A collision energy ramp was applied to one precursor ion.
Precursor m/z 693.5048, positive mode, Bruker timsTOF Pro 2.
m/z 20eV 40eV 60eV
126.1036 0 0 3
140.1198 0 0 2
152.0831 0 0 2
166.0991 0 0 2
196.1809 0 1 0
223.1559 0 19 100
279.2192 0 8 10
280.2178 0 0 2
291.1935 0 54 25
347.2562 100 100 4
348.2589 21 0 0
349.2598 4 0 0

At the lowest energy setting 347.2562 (C18H31N6O+) is the base peak; at the highest, 223.1559 (C11H19N4O+) is.
Adduct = [2M+H]+
Fragments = 347.2562 C18H31N6O+, 291.1935 C14H23N6O+, 223.1559 C11H19N4O+
Formula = C18H30N6O
Smiles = CC(C)(C)c1cc(NC(=O)NCCCn2ccnc2)n(C(C)(C)C)n1
